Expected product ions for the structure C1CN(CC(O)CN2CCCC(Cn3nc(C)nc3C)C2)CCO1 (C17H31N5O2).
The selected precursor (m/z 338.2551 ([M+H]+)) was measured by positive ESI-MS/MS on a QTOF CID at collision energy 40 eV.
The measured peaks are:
80.0493 (4, C5H6N+), 100.0759 (72, C5H10NO+), 110.0964 (24, C7H12N+), 112.1121 (7, C7H14N+), 135.0556 (46), 144.1023 (100, C7H14NO2+), 154.1230 (14, C9H16NO+), 164.1186 (6, C9H14N3+), 207.1614 (36, C11H19N4+), 241.1918 (10, C13H25N2O2+), 251.1867 (59, C13H23N4O+), 338.2555 (3, C17H32N5O2+)
